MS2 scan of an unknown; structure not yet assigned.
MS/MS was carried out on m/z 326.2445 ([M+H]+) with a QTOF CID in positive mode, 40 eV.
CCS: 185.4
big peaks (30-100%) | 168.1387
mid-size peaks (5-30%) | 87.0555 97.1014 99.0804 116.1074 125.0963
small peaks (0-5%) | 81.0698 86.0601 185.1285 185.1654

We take [M+H]+, so the intact neutral weighs 326.2445 - 1.0073 = 325.2372 Da.
With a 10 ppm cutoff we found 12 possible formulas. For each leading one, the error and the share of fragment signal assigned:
C10H31N9OS 0.0 ppm, 41%
C17H31N3O3 +2.1 ppm, 100%
C11H32N7O2P +5.3 ppm, 40%
C15H28FN7 -5.5 ppm, 99%
Fragment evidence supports C17H31N3O3 and C15H28FN7 equally; accepted formula C17H31N3O3 at +2.1 ppm with RDBE 4.
Fragment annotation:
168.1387 C10H18NO+, loss of C7H14N2O2
125.0963 C8H13O+, loss of C9H19N3O2
116.1074 C6H14NO+, loss of C11H18N2O2
99.0804 C6H11O+, loss of C11H21N3O2
97.1014 C7H13+, loss of C10H19N3O3
87.0555 C3H7N2O+, loss of C14H25NO2
Confirmed: CC(NC(=O)NCCNC(=O)CC1CCCCC1)C1CCCO1 (C17H31N3O3).
